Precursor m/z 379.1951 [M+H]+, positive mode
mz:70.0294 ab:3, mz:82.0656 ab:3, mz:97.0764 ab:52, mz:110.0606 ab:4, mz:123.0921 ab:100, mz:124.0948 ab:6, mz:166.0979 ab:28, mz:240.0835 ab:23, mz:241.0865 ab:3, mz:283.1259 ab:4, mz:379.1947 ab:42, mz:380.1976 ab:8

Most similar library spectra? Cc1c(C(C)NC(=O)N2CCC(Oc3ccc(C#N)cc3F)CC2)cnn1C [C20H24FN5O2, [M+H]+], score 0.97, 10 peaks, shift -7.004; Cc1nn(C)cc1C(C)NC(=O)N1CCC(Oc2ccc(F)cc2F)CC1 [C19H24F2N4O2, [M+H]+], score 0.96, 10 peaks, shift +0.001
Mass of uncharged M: 378.1867
Molecular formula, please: C19H24F2N4O2
Q: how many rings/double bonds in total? 9
Write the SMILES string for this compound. Cc1c(C(C)NC(=O)N2CCC(Oc3ccc(F)cc3F)CC2)cnn1C
Which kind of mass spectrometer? Bruker timsTOF Pro 2
Collision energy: stepped 20/40/60 eV
CCS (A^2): 193.1
